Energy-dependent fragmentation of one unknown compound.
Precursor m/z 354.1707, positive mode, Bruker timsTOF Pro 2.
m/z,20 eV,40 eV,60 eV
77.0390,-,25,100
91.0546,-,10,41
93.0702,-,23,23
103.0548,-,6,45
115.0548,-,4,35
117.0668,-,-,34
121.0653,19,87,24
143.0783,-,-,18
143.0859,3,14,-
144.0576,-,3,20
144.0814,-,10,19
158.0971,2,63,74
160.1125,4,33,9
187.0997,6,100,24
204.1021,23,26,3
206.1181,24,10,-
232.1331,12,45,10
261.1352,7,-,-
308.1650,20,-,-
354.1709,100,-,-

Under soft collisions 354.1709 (C21H24NO4+) leads; under hard collisions 77.0390 (C6H5+) leads.
Adduct: [M+H]+
Fragments: 308.1650 C20H22NO2+; 232.1331 C14H18NO2+; 206.1181 C12H16NO2+; 204.1021 C12H14NO2+; 187.0997 C12H13NO+; 160.1125 C11H14N+; 158.0971 C11H12N+; 144.0814 C10H10N+
Formula: C21H23NO4
Smiles: CC(Oc1ccccc1)C(=O)N1CCC(C(=O)O)(c2ccccc2)CC1
